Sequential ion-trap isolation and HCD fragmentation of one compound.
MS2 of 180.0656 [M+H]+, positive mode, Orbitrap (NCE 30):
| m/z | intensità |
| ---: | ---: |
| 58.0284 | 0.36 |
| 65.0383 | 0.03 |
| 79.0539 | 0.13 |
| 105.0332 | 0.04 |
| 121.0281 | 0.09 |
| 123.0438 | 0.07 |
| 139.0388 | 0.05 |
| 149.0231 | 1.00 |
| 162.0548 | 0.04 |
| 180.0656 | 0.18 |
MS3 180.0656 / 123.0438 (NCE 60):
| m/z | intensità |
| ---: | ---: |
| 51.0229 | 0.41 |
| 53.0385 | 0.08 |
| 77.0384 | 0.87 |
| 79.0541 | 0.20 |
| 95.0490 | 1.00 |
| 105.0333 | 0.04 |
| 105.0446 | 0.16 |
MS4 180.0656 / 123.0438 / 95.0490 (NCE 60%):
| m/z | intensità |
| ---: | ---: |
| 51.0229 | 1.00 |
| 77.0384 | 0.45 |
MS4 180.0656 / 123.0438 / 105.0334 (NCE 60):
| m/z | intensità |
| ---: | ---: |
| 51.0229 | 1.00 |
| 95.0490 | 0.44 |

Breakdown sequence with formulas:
C9H10NO3+, minus C2H3NO gives C7H7O2+, minus CO gives C6H7O+
C9H10NO3+, minus C2H3NO gives C7H7O2+, minus H2O gives C7H5O+
formula: C9H9NO3
smiles: c1ccc(C(=O)NC)cc1C(=O)O
name: 3-(methylcarbamoyl)benzoic Acid
